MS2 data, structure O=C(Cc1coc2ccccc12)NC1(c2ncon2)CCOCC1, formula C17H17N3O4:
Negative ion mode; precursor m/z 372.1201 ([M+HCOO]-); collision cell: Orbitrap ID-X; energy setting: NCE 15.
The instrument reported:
41.9980=22 [CNO-] 44.9977=999 69.0088=774 [C2HN2O-] 256.0977=44 [C15H14NO3-] 326.1146=574 [C17H16N3O4-]
